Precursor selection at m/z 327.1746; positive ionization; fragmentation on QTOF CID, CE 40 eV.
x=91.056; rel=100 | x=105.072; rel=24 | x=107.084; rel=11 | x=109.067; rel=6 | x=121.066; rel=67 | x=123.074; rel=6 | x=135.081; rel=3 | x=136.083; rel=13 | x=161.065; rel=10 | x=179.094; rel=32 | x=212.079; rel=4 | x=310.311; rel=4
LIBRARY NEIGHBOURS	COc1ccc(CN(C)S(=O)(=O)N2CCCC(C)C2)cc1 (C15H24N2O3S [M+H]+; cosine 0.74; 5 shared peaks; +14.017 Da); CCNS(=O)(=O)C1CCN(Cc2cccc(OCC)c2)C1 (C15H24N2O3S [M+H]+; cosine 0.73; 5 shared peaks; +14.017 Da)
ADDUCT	[M+H]+
NEUTRAL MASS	326.1664
FORMULA	C16H26N2O3S
FRAGMENTS	135.081 C9H11O+; 121.066 C8H9O+; 107.084 C8H11+
SMILES	CCOc1ccccc1CN(C)S(=O)(=O)N(C)C(C)C1CC1
NAME	(1-cyclopropylethyl)({[(2-ethoxyphenyl)methyl](methyl)sulfamoyl})methylamine
